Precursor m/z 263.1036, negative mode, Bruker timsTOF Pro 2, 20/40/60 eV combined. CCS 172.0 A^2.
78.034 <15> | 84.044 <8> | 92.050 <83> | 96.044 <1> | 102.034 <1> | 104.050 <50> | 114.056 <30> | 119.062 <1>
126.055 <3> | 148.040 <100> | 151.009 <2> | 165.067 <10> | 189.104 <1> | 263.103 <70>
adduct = [M-H]-
neutral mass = 264.1110
formula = C13H16N2O4
fragments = 148.040 C8H6NO2-; 104.050 C7H6N-; 92.050 C6H6N-
name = 2-[(oxolan-3-yl)formamido]-3-(pyridin-4-yl)propanoic acid
smiles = O=C(NC(Cc1ccncc1)C(=O)O)C1CCOC1
